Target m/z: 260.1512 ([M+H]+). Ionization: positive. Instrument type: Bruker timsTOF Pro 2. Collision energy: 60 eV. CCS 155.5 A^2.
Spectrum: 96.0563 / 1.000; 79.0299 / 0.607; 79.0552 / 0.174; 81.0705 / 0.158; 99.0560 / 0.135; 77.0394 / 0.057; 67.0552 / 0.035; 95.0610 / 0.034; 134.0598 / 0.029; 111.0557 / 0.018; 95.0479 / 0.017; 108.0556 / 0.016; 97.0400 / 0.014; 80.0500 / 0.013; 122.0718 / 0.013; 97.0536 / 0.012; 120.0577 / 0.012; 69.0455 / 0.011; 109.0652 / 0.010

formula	C13H17N5O
groups	aniline nitrogen; pyrimidine
smiles	Cc1nnc(CC2CCC(Nc3ncccn3)C2)o1
